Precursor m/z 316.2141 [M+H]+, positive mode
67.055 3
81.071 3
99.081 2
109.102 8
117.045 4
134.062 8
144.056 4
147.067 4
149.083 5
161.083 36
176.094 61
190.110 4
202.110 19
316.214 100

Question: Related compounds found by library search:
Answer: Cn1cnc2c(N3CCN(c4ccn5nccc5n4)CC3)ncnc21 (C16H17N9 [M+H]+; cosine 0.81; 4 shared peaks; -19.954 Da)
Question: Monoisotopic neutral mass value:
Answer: 315.2059
Question: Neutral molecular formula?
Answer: C17H25N5O
Question: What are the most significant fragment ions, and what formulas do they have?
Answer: 202.110 C10H12N5+; 176.094 C8H10N5+; 161.083 C8H9N4+
Question: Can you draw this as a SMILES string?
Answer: CCC1(CC)C(OC)CC1N(C)c1ncnc2nc(N)ccc12
Question: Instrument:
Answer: Bruker timsTOF Pro 2
Question: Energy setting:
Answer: stepped 20/40/60 eV
Question: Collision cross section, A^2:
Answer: 176.2
